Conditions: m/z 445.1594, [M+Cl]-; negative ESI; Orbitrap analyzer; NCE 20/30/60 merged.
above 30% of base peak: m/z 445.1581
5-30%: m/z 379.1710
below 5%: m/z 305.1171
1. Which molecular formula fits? C22H28F2O5
2. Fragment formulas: 379.1710 C21H25F2O4-
3. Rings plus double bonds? 8
4. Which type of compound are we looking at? Steroids and steroid derivatives / Hydroxysteroids
5. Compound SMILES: CC1CC2C3CC(F)C4=CC(=O)C=CC4(C)C3(F)C(O)CC2(C)C1(O)C(=O)CO
